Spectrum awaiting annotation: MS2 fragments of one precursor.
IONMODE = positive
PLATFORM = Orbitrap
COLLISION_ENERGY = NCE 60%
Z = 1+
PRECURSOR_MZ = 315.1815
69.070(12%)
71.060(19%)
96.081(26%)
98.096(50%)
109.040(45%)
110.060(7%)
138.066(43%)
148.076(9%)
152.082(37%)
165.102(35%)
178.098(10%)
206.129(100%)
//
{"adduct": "[M+H]+", "formula": "C17H22N4O2", "smiles": "Cc1cccnc1OCC1CCN(c2cc(=O)n(C)cn2)CC1", "name": "3-methyl-6-(4-{[(3-methylpyridin-2-yl)oxy]methyl}piperidin-1-yl)-3,4-dihydropyrimidin-4-one"}
